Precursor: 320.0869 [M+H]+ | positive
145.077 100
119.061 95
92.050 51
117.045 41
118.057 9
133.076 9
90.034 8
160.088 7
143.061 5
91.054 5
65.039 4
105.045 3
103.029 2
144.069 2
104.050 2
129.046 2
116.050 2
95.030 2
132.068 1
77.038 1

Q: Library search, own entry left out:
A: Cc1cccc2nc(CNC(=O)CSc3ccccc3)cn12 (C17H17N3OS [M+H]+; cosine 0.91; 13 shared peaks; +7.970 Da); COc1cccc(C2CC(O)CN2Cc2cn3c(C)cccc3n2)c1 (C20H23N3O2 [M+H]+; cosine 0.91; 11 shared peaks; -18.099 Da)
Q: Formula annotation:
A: C15H14FN3O2S
Q: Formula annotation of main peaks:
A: 143.061 C9H7N2+; 133.076 C8H9N2+; 119.061 C7H7N2+; 117.045 C7H5N2+
Q: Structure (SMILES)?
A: Cc1cccc2nc(CNS(=O)(=O)c3ccc(F)cc3)cn12
Q: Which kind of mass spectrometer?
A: Bruker timsTOF Pro 2
Q: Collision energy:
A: 60 eV
Q: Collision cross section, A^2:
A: 171.3
